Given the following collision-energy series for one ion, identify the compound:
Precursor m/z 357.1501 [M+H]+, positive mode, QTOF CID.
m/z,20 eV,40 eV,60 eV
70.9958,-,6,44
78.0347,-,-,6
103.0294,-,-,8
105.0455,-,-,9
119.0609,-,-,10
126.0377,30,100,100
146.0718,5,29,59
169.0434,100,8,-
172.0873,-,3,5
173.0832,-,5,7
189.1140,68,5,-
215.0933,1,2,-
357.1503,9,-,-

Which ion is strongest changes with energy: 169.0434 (C7H9N2OS+) at the low end, 126.0377 (C6H8NS+) at the high end.
Note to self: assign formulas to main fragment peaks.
189.1140 C10H13N4+; 169.0434 C7H9N2OS+; 146.0718 C8H8N3+; 126.0377 C6H8NS+
Formula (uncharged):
C17H20N6OS
Please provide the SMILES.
CCc1nc(CNC(=O)N2CCN(c3ncccc3C#N)CC2)cs1
